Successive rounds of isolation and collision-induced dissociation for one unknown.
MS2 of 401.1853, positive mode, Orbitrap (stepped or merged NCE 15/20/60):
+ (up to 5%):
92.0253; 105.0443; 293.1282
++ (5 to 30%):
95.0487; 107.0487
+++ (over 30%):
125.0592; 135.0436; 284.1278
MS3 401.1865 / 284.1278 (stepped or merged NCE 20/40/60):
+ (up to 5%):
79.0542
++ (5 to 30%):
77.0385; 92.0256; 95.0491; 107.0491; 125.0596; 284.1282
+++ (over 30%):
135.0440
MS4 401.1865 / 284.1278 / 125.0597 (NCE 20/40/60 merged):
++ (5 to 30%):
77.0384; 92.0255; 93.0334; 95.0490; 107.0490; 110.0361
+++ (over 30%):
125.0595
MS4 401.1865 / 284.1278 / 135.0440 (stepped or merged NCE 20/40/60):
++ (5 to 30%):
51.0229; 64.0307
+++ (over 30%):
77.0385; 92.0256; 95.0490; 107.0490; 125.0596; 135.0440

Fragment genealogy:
C25H25N2O3+, minus C8H7N gives C17H18NO3+, minus C9H11NO gives C8H7O2+
Identify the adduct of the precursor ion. [M+H]+. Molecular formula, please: C25H24N2O3. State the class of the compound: Indoles and derivatives. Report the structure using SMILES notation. COc1ccc(C(CNC(=O)c2cccc(OC)c2)c2c[nH]c3ccccc23)cc1.
